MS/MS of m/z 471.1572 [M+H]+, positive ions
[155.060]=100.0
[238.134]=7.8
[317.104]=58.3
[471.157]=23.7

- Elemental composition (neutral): C23H21F3N6S
- How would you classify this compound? Thienopyrimidines
- What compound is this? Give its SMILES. N#Cc1cc2cc(CN3CCC(Nc4ncnc5sc(CC(F)(F)F)cc45)CC3)ccc2[nH]1
- MS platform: Orbitrap ID-X
- Which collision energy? 20% (normalized)
